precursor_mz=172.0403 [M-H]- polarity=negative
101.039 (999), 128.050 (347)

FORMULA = C10H7NO2
NAME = Isoquinoline-5-carboxylic acid
SMILES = O=C(O)c1cccc2cnccc12
INSTRUMENT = Orbitrap ID-X
COLLISION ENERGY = NCE 60
